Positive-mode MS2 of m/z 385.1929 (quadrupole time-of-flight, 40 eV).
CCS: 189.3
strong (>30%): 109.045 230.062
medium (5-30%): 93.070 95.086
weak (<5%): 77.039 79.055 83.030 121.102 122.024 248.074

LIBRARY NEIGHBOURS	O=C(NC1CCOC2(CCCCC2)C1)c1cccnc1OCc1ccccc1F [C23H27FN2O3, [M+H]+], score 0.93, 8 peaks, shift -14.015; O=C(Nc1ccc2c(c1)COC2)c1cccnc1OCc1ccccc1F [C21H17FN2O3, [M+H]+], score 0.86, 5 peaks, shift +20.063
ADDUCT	[M+H]+
NEUTRAL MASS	384.1849
FORMULA	C22H25FN2O3
PRECURSOR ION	C22H26FN2O3+
FRAGMENTS	230.062 C13H9FNO2+; 109.045 C7H6F+; 95.086 C7H11+
GROUPS	amide, benzene ring, pyridine, aryl fluoride
SMILES	O=C(NC1CCOC2(CCCC2)C1)c1cccnc1OCc1ccccc1F
